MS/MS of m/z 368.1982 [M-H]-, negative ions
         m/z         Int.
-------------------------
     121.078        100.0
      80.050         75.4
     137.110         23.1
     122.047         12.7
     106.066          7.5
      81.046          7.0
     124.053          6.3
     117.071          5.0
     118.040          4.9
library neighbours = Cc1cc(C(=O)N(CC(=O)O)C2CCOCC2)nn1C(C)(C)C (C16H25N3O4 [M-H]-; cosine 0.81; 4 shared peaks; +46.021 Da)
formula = C21H27N3O3
fragments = 137.110 C8H13N2-, 122.047 C6H6N2O-, 121.078 C7H9N2-, 106.066 C7H8N-, 80.050 C5H6N-
name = 1-(1-tert-butyl-5-methyl-1H-pyrazole-3-carbonyl)-4-phenylpiperidine-4-carboxylic acid
smiles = Cc1cc(C(=O)N2CCC(C(=O)O)(c3ccccc3)CC2)nn1C(C)(C)C
instrument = Bruker timsTOF Pro 2
collision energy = 60 eV
ccs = 216.0
